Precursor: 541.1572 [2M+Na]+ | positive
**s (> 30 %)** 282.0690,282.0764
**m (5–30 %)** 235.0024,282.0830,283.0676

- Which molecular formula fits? C14H13NO4
- Predicted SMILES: COC(=O)c1ccc(NC(=O)c2ccc(C)o2)cc1
- Name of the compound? methyl 4-(5-methylfuran-2-amido)benzoate
- MS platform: Bruker timsTOF Pro 2
- Collision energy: 40 eV
- Collision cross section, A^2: 230.2
